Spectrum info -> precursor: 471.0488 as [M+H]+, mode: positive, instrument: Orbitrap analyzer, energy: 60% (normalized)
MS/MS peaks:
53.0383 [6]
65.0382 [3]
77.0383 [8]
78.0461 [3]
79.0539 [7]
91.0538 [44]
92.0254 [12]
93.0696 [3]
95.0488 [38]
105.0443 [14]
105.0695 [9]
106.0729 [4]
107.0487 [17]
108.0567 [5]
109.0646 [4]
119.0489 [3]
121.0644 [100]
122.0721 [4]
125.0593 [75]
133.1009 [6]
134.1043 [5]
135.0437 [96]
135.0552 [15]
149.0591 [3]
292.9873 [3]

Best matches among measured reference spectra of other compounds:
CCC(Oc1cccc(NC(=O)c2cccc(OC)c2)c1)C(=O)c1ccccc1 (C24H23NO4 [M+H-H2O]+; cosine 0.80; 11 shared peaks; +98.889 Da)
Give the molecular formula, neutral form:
C22H18N2O4S3
In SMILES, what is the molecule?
COc1cccc(C(=O)CSc2nsc(SCC(=O)c3cccc(OC)c3)c2C#N)c1
